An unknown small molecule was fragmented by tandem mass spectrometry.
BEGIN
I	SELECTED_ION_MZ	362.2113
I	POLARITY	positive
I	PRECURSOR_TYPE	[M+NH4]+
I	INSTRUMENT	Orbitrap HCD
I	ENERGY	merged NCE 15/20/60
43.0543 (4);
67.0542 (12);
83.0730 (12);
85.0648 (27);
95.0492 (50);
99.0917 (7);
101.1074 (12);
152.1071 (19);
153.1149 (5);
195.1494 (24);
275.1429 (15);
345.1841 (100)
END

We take [M+NH4]+, so the intact neutral weighs 362.2113 - 18.0338 = 344.1775 Da.
Elemental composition C16H28N2O4S (+1.4 ppm, RDBE 4), picked from 25 formulas within 5 ppm.
Proposed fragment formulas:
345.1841 C16H29N2O4S+, loss of ammonia from the adduct (H3N)
275.1429 C12H23N2O3S+, loss of C4H9NO
195.1494 C11H19N2O+, loss of C5H13NO3S
152.1071 C9H14NO+, loss of C7H18N2O3S
95.0492 C6H7O+, loss of C10H25N3O3S
85.0648 C5H9O+, loss of C11H23N3O3S
83.0730 C5H9N+, loss of C11H23N2O4S
Fragment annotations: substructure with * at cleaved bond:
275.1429 *N1CCCN(C(=O)C2(S(C)(=O)=O)CCCC2)CC1
195.1494 *N1CCCN(C(=O)C2(*)CCCC2)CC1
95.0492 *C(=O)C1(*)CCCC1
Confirmed: CC(C)C(=O)N1CCCN(C(=O)C2(S(C)(=O)=O)CCCC2)CC1 (C16H28N2O4S).
